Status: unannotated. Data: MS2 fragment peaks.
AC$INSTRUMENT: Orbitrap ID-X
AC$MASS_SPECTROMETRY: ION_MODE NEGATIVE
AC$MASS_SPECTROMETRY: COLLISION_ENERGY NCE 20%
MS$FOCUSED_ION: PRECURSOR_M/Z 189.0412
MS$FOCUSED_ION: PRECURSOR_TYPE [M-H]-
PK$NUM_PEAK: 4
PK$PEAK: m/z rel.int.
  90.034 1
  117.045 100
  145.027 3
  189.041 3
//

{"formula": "C8H6N4O2", "smiles": "OC(=O)c1cncc(-n2ccnn2)c1"}
